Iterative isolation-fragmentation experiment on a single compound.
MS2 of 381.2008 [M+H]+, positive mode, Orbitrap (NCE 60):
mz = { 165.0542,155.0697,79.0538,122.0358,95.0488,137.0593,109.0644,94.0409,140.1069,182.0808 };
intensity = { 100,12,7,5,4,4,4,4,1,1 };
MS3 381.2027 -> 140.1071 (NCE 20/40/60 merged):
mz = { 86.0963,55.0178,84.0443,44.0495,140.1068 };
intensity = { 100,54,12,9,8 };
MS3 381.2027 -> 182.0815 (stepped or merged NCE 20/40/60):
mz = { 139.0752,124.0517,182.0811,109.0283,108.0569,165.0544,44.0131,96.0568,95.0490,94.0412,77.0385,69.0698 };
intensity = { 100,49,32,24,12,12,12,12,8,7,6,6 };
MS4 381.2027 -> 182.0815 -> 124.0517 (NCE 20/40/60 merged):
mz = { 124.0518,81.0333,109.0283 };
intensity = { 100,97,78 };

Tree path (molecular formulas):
C19H29N2O6+ -(C11H15NO5)-> C8H14NO+
C19H29N2O6+ -(C10H17NO3)-> C9H12NO3+ -(C2H4NO)-> C7H8O2+
{"formula": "C19H28N2O6", "smiles": "c1(OC)cc(C(=O)NCCC(=O)NC(CC(C)C)C(=O)OC)ccc1OC"}
